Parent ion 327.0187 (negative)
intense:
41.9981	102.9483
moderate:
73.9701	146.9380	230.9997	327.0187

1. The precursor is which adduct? [M-H]-
2. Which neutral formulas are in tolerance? C11H12ClF3N2O2S (-0.1 ppm), C9H9ClN8O2S (+0.6 ppm), C11H14F2O5S2 (+2.8 ppm), C6H16Cl2FN4O4P (-3.2 ppm); 50 CHNOPSFCl formulas within 5 ppm
3. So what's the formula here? C11H12ClF3N2O2S
4. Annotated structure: O=C(c1s[nH]c(=O)c1Cl)N(CCC(F)(F)F)CC1CC1
5. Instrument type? Orbitrap ID-X
6. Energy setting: NCE 45
